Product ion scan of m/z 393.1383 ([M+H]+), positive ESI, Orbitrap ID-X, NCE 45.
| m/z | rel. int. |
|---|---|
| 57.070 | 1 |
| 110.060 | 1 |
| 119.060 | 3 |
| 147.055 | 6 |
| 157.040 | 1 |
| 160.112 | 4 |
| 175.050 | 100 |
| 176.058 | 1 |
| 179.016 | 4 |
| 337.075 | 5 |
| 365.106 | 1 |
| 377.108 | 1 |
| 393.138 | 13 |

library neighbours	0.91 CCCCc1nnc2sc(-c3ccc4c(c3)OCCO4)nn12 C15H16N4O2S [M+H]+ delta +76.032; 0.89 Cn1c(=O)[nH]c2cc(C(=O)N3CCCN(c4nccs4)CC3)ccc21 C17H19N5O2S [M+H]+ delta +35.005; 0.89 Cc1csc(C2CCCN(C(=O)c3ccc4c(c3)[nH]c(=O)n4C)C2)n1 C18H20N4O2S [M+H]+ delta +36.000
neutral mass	392.1307
formula	C21H20N4O2S
smiles	CC(C)(C)c1ccc(-c2nnc3sc(-c4ccc5c(c4)OCCO5)nn23)cc1
